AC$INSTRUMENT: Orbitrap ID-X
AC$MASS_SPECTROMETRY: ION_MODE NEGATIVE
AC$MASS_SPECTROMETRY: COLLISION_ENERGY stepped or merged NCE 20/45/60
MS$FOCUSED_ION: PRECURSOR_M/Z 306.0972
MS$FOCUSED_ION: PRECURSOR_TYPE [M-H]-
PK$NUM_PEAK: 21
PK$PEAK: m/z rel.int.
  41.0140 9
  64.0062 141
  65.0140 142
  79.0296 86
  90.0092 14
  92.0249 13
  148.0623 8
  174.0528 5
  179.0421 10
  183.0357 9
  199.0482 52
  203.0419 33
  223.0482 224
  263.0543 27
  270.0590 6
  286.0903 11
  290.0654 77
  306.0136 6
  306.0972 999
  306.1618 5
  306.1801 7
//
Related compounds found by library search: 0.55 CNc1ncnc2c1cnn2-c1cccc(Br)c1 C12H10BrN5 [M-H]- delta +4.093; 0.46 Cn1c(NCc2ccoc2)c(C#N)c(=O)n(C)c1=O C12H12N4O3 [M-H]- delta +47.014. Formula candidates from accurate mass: C14H12F3N5 (0.0 ppm), C11H21F4NS2 (-2.2 ppm), C11H13F4N5O (-3.7 ppm); 17 CHNOPSFCl formulas within 5 ppm. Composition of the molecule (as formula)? C14H12F3N5. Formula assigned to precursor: C14H11F3N5-. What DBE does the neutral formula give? 10. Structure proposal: Cn1ncc2c(Nc3cccc(CC(F)(F)F)c3)ncnc21.
